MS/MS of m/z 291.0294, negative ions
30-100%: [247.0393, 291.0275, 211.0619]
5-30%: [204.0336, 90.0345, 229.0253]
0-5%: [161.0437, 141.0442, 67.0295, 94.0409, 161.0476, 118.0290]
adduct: [M-H]-
neutral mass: 292.0363
formula: C12H9ClN4O3
fragments: 247.0393 C11H8ClN4O-; 211.0619 C11H7N4O-; 204.0336 C10H7ClN3-
smiles: Nc1nccnc1C(=O)Nc1cc(Cl)cc(C(=O)O)c1
instrument: Bruker timsTOF Pro 2
collision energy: stepped 20/40/60 eV
ccs: 241.5
